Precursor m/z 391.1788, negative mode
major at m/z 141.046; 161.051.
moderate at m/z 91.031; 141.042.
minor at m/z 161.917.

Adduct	[M+HCOO]-
Formula	C18H23FN4O2
Precursor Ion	C19H24FN4O4-
Rdbe	9
Groups	methoxy, urea, benzene ring, imidazole, aryl fluoride
Smiles	COC1CCCCC1NC(=O)NCc1ccc(-n2ccnc2)c(F)c1
Instrument	Bruker timsTOF Pro 2
Collision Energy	60 eV
Ccs	200.0
